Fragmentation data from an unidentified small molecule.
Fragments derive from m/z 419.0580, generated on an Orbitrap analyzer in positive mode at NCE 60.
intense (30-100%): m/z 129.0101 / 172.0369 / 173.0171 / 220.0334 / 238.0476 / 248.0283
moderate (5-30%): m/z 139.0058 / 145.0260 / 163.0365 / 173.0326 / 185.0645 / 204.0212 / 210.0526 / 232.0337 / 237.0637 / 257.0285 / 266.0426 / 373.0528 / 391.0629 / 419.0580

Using [M+H-H2O]+, the arithmetic 419.0580 + 17.0033 gives 436.0613 Da for M.
The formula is C19H13BClF3N2O4 (+0.9 ppm, RDBE 13).
So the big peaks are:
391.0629 C18H12BClF3N2O2+, loss of carbon monoxide (CO)
373.0528 C18H10BClF3N2O+, loss of CH2O2
266.0426 C13H7F3NO2+, loss of C6H5BClNO
257.0285 C12H7BClN2O2+, loss of C7H5F3O
238.0476 C12H7F3NO+, loss of C7H5BClNO2
210.0526 C11H7F3N+, loss of C8H5BClNO3
145.0260 C7H4F3+, loss of C12H8BClN2O3
Fragments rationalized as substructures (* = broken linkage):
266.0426 *C(=O)c1ccc(Oc2ccc(C(F)(F)F)cc2)nc1
238.0476 *c1ccc(Oc2ccc(C(F)(F)F)cc2)nc1
145.0260 *c1ccc(C(F)(F)F)cc1
Result: HSL-IN-1 | C19H13BClF3N2O4 | c1cc(C(F)(F)F)ccc1Oc1ccc(C(=O)Nc2ccc(Cl)cc2B(O)O)cn1
